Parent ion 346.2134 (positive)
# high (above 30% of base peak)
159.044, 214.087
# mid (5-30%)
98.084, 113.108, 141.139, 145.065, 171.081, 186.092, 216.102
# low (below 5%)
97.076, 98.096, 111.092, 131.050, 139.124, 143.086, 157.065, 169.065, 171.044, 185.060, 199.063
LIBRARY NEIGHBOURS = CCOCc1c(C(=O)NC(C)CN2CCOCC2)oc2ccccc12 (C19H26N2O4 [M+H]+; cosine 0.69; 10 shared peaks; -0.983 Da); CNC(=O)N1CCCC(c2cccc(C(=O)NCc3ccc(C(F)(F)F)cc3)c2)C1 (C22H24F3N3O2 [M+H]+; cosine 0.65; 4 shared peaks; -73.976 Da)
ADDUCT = [M+H]+
NEUTRAL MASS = 345.2052
FORMULA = C19H27N3O3
FRAGMENTS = 216.102 C13H14NO2+, 214.087 C13H12NO2+, 186.092 C12H12NO+, 159.044 C10H7O2+, 145.065 C10H9O+, 141.139 C8H17N2+, 113.108 C6H13N2+, 98.084 C5H10N2+
RDBE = 8
SMILES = COCc1c(C(=O)NC(C)CN2CCN(C)CC2)oc2ccccc12
INSTRUMENT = Bruker timsTOF Pro 2
COLLISION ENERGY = 40 eV
CCS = 185.2
